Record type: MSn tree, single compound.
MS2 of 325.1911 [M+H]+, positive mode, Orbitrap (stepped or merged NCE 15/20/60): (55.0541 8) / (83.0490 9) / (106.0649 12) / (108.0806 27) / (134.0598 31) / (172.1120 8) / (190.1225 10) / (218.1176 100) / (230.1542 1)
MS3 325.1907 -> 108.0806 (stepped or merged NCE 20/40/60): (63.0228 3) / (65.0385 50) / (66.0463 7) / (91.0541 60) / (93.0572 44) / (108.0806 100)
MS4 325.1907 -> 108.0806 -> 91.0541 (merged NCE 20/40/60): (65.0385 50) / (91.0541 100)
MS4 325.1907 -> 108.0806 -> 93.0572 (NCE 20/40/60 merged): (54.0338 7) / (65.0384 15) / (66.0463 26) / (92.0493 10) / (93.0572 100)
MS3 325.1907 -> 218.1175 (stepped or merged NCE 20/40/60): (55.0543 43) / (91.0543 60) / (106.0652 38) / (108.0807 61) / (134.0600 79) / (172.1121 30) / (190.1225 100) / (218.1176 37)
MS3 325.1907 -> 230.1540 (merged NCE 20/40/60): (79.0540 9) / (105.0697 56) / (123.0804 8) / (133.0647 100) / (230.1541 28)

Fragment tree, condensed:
C20H25N2O2+ -(C13H15NO2)-> C7H10N+ -(H3N)-> C7H7+
C20H25N2O2+ -(C13H15NO2)-> C7H10N+ -(CH3)-> C6H7N+
C20H25N2O2+ -(C7H9N)-> C13H16NO2+
- Which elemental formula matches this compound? C20H24N2O2
- Annotation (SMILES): Cc1cccc(NC(=O)CCCCC(=O)Nc2cccc(C)c2)c1
